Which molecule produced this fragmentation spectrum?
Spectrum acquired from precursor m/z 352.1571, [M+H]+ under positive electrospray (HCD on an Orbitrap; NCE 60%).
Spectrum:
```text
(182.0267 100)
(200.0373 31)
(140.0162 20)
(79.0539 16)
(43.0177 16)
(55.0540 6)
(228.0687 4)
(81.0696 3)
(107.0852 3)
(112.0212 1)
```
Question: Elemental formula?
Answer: C18H25NO4S
Question: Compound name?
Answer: ethyl 5-acetyl-2-[(3-cyclopentylpropanoyl)amino]-4-methyl-3-thiophenecarboxylate
Question: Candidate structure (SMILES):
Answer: CCOC(=O)c1c(NC(=O)CCC2CCCC2)sc(C(C)=O)c1C
